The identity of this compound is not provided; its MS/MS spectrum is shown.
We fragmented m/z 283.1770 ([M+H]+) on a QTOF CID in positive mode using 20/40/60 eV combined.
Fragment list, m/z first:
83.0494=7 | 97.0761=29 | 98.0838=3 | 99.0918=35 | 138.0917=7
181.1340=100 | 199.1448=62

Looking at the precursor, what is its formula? C13H23N4O3+
Single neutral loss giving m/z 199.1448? C3H4N2O
Molecular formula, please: C13H22N4O3
What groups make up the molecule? amide; alcohol; tertiary amine; piperazine
Elucidated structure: Cc1noc(C2CN(C(=O)CC(C)(C)O)CCN2C)n1
